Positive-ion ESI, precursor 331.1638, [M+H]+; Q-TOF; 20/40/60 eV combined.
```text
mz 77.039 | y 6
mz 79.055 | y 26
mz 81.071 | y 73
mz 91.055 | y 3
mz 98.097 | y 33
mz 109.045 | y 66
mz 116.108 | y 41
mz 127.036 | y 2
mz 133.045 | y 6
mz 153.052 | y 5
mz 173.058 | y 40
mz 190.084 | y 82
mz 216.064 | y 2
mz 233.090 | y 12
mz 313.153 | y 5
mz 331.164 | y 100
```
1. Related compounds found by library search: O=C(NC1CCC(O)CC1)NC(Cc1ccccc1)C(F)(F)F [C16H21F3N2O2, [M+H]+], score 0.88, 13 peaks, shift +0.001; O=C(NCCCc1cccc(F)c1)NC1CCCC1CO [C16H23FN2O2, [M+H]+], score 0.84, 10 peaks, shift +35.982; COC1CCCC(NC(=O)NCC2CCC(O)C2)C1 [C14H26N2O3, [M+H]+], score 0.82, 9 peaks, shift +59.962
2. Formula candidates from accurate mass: C17H25F2O2P (+1.5 ppm), C14H26F3O3P (-1.9 ppm), C15H26ClF3O2 (-2.5 ppm), C16H21F3N2O2 (+3.1 ppm); 46 CHNOPSFCl formulas within 10 ppm
3. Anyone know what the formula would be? C16H21F3N2O2
4. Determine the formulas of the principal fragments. 190.084 C9H11F3N+; 116.108 C6H14NO+; 81.071 C6H9+
5. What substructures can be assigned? alcohol, urea, benzene ring, trifluoromethyl
6. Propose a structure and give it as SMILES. CC1(C)C(O)CC1NC(=O)NC(Cc1ccccc1)C(F)(F)F
